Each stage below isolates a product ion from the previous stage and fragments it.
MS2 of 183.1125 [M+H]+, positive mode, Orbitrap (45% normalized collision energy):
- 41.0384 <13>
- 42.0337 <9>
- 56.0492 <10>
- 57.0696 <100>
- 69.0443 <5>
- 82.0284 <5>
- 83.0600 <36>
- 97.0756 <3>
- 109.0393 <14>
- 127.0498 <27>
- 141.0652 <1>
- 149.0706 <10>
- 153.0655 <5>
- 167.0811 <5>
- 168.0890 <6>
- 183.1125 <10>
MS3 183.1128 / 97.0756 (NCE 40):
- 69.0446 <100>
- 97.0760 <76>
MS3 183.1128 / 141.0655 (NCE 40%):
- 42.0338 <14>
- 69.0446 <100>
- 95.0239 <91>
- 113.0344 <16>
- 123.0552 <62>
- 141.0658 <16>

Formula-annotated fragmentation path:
C9H15N2O2+, minus C3H6 gives C6H9N2O2+
{"formula": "C9H14N2O2", "smiles": "Cn1cc(C(=O)O)c(C(C)(C)C)n1", "name": "3-tert-butyl-1-methyl-1H-pyrazole-4-carboxylic acid"}
